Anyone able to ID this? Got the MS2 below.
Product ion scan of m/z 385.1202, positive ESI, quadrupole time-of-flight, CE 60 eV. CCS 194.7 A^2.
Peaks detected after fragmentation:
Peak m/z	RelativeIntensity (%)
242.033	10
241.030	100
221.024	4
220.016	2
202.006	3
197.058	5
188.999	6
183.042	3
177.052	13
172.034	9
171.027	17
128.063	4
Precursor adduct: [M+H]+. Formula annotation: C18H19F3N2O2S. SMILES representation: CNC(=O)C1CN(Cc2ccc(-c3ccc(C(F)(F)F)cc3)s2)CCO1.
